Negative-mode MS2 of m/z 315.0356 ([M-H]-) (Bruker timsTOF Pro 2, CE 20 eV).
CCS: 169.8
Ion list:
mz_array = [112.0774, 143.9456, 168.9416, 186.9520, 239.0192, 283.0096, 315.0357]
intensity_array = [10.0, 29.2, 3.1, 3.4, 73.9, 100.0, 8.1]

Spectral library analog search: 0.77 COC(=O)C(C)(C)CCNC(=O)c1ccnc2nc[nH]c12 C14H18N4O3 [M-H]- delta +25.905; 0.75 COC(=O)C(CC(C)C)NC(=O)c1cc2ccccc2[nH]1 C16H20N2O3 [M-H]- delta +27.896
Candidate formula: C12H17BrN2O3
Suggested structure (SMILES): COC(=O)CCC(C)(C)NC(=O)c1cc(Br)c[nH]1
Name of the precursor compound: methyl 4-[(4-bromo-1H-pyrrol-2-yl)formamido]-4-methylpentanoate
